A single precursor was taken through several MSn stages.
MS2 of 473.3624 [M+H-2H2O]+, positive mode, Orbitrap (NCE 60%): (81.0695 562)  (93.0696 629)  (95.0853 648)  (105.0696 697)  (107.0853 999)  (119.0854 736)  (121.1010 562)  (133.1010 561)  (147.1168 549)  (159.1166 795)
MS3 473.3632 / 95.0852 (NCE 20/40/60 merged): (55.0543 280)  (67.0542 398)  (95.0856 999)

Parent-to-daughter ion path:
C30H49O4+, minus C23H38O4 gives C7H11+
Question: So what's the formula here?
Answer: C30H52O6
Question: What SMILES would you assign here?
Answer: CC(C)(O)C(O)CCC(CO)C1CCC2(C)C3=C(CC(O)C12C)C1(C)CC(O)C(O)C(C)(C)C1CC3
Question: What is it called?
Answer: Fasciculol C
